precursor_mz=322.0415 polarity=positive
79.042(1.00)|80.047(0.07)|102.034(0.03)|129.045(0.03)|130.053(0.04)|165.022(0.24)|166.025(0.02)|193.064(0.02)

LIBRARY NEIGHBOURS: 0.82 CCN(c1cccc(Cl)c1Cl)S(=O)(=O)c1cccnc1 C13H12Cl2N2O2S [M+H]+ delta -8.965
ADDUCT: [M+H]+
CANDIDATE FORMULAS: C14H12ClN3O2S (+1.1 ppm), C12H17ClNO3PS (-4.1 ppm), C6H17Cl2N7S2 (-6.8 ppm); 81 CHNOPSFCl formulas within 10 ppm
FORMULA: C14H12ClN3O2S
SMILES: Clc1cc(N(CC)S(=O)(=O)c2cccnc2)ccc1C#N
INSTRUMENT: Bruker timsTOF Pro 2
COLLISION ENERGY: 60 eV
CCS: 177.8
